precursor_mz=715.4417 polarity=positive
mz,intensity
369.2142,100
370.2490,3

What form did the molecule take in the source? [2M+Na]+. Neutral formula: C20H30N2O3. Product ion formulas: 369.2142 C20H30N2NaO3+. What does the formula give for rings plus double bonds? 7. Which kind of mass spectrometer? Bruker timsTOF Pro 2. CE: 20 eV. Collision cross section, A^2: 267.5.
